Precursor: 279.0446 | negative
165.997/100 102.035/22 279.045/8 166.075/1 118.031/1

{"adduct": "[M-H]-", "formula": "C12H12N2O4S", "smiles": "N#Cc1cccc(S(=O)(=O)N2CCCC2C(=O)O)c1", "instrument": "Bruker timsTOF Pro 2", "collision_energy": "20 eV", "ccs": "159.6"}
